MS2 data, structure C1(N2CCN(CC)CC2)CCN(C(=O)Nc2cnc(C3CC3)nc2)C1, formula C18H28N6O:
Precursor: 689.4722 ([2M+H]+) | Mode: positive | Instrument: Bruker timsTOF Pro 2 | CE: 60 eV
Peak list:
115.125 <4.2%> 156.148 <4.4%> 162.067 <100.0%> 163.064 <5.3%> 184.182 <65.9%>
Ion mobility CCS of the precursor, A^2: 255.5
